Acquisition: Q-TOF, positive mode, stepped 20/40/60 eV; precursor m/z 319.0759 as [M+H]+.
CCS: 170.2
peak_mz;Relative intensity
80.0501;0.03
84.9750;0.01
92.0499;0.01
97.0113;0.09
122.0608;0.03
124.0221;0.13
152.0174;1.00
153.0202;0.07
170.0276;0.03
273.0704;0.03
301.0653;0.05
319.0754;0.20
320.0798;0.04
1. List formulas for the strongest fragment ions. 301.0653 C15H13N2O3S+, 152.0174 C7H6NOS+, 124.0221 C6H6NS+, 122.0608 C7H8NO+
2. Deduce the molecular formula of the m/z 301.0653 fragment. C15H13N2O3S+
3. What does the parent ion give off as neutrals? H2O (water) to 301.0653
4. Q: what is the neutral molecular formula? C15H14N2O4S
5. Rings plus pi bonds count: 10
6. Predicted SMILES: O=C(O)COc1cccc(NC(=O)c2csc(C3CC3)n2)c1
